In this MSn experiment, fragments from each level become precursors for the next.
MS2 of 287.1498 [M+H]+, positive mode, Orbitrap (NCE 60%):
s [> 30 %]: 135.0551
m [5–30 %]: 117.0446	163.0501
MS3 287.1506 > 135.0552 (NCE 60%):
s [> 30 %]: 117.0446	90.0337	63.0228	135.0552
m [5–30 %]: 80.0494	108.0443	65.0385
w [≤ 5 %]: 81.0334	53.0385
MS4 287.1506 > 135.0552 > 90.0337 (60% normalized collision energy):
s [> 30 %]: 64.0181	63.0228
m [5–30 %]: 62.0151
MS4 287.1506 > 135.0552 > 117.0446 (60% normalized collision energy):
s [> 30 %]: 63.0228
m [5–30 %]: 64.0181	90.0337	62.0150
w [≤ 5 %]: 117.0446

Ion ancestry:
C15H19N4O2+ -(C8H12N2O)-> C7H7N2O+ -(CH3NO)-> C6H4N+
C15H19N4O2+ -(C8H12N2O)-> C7H7N2O+ -(H2O)-> C7H5N2+
Formula:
C15H18N4O2
Molecular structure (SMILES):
CN1CCOC2CN(C(=O)c3ccc4cc[nH]c4n3)CC21
